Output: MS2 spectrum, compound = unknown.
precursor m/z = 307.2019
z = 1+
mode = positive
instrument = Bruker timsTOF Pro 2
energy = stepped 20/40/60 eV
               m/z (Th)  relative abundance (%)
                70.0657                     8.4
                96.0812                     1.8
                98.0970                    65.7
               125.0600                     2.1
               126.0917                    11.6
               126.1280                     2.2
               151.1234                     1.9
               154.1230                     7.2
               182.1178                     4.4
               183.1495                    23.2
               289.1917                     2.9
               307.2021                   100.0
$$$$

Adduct [M+H]+ -> M = 307.2019 - 1.0073 = 306.1946 Da
Even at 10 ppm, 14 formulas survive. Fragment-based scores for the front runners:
C17H26N2O3 +0.9 ppm, 100%
C10H26N8OS -1.3 ppm, 95%
C11H27N6O2P +4.3 ppm, 98%
C10H23FN8O2 +6.0 ppm, 98%
Tied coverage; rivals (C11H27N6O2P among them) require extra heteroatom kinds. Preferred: C17H26N2O3, +0.9 ppm, RDBE 6.
Formulas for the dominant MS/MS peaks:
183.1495 C10H19N2O+, loss of C7H8O2
182.1178 C10H16NO2+, loss of C7H11NO
154.1230 C9H16NO+, loss of C8H11NO2
126.0917 C7H12NO+, loss of C10H15NO2
98.0970 C6H12N+, loss of C11H15NO3
70.0657 C4H8N+, loss of C13H19NO3
Structural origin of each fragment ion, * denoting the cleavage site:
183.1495 *C(C)CNC(=O)C1(C)CCCNC1
182.1178 *NCC(C)Oc1cccc(OC)c1
126.0917 *C(=O)C1(C)CCCNC1
98.0970 *C1(C)CCCNC1
Assigned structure COc1cccc(OC(C)CNC(=O)C2(C)CCCNC2)c1; molecular formula C17H26N2O3.
